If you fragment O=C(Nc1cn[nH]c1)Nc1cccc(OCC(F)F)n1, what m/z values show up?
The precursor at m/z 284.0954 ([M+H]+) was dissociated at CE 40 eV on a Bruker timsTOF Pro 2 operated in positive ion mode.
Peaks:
Tall: m/z 93.045 / 110.036 / 110.048 / 175.069
Medium: m/z 82.053 / 84.056 / 119.025 / 158.042 / 181.040 / 201.049
Short: m/z 66.034 / 82.040 / 91.030 / 94.030 / 136.027 / 137.035 / 155.061
CCS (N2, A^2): 162.3
